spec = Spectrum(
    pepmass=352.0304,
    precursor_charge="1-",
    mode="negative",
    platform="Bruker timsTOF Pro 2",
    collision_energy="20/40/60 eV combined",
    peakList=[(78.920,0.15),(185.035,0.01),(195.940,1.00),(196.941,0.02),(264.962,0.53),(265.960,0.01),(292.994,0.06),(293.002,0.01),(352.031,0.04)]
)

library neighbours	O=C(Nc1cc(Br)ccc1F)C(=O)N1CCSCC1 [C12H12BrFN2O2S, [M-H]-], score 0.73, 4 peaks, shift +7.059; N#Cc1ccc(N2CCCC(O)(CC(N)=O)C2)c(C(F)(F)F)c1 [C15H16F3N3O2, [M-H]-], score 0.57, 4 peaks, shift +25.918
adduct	[M-H]-
formula	C14H16BrN3O3
fragments	292.994 C12H10BrN2O2-, 264.962 C10H6BrN2O2-, 195.940 C7H3BrNO-, 78.920 Br-
smiles	NC(=O)CC1(O)CCCN(c2noc3ccc(Br)cc23)C1
name	2-[1-(5-bromo-1,2-benzoxazol-3-yl)-3-hydroxypiperidin-3-yl]acetamide
